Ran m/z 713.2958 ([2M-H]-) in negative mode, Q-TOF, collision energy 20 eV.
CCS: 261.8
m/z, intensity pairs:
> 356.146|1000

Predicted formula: C19H23N3O2S
